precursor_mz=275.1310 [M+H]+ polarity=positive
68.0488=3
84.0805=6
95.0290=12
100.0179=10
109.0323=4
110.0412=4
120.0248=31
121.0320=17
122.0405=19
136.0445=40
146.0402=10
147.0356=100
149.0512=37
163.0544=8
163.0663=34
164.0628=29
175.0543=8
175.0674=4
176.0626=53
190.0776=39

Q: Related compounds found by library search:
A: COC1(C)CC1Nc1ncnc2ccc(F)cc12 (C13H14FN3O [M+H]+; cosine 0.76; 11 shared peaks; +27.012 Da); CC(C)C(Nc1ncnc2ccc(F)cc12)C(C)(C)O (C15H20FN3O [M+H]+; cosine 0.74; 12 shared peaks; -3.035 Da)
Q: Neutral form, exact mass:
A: 274.1230
Q: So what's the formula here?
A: C14H15FN4O
Q: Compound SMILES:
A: CC1C(=O)NCCCN1c1ncnc2ccc(F)cc12
Q: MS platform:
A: Bruker timsTOF Pro 2
Q: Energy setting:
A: 60 eV
Q: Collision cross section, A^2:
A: 159.7
